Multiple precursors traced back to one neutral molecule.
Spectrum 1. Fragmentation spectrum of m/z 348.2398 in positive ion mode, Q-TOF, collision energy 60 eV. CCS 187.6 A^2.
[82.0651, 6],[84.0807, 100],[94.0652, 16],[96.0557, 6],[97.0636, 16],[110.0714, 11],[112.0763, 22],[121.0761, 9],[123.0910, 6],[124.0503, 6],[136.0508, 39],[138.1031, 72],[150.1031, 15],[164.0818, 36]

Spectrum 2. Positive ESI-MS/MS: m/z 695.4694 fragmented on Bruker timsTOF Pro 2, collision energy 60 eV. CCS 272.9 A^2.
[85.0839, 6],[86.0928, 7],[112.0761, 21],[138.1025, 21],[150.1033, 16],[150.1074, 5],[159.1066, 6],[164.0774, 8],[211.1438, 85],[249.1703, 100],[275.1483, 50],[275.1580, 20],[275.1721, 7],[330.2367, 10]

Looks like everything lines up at 347.2325 from 348.2398 as [M+H]+; 347.2311 from 695.4694 as [2M+H]+ neutral.
Empirical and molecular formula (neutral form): C18H29N5O2. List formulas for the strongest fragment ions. from the [2M+H]+ precursor, 249.1703 C13H21N4O+; 211.1438 C11H19N2O2+; 150.1033 C8H12N3+; 138.1025 C7H12N3+; 112.0761 C6H10NO+. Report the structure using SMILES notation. Cc1c(C2CC2)n[nH]c1NC(=O)C1CCCN(C(=O)NCC(C)C)C1.
